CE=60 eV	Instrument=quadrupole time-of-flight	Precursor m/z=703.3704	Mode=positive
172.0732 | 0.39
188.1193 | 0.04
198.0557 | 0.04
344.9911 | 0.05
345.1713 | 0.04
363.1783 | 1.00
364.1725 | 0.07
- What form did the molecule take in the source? [2M+Na]+
- Determine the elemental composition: C19H24N4O2
- What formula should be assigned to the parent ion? C38H48N8NaO4+
- Main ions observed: 172.0732 C9H11NNaO+
- Moieties: alcohol, urea, benzene ring, pyrazole
- Enter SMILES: O=C(NCc1ccn(C2CCCC2)n1)NC1c2ccccc2CC1O
- Compound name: 1-[(1-cyclopentyl-1H-pyrazol-3-yl)methyl]-3-(2-hydroxy-2,3-dihydro-1H-inden-1-yl)urea
